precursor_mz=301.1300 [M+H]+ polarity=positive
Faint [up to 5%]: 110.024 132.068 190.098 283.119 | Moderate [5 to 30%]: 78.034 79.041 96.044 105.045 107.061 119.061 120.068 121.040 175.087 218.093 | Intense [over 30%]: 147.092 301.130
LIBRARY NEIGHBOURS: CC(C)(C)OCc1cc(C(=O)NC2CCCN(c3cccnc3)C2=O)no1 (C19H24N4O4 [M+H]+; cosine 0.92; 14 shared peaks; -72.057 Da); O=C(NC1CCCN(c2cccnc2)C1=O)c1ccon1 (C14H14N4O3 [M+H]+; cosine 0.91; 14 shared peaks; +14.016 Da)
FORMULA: C15H16N4O3
FRAGMENTS: 218.093 C11H12N3O2+, 175.087 C10H11N2O+, 147.092 C9H11N2+, 119.061 C7H7N2+, 107.061 C6H7N2+
SMILES: C(=O)(NC1CCCN(c2cccnc2)C1=O)c1cc(C)on1
NAME: 5-methyl-N-[2-oxo-1-(pyridin-3-yl)piperidin-3-yl]-1,2-oxazole-3-carboxamide
INSTRUMENT: Bruker timsTOF Pro 2
COLLISION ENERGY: stepped 20/40/60 eV
CCS: 173.6
